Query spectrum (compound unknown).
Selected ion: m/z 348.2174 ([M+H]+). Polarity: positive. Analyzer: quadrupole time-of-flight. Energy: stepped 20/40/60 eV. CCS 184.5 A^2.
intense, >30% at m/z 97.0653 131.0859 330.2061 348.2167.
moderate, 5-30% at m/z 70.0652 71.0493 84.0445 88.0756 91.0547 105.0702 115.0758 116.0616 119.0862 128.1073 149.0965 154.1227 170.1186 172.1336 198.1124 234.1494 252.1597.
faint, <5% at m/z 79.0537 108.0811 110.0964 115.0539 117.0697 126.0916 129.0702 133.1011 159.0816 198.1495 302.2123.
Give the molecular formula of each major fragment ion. 330.2061 C20H28NO3+; 131.0859 C10H11+; 97.0653 C6H9O+. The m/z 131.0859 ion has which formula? C10H11+. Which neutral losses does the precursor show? H2O (water) to 330.2061. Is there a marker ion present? 91.0547 = benzyl/tropylium. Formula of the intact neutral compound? C20H29NO4. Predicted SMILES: C1COC(C)C12CN(C(=O)C(O)C(C)c1ccc(C)cc1)CC(C)O2.
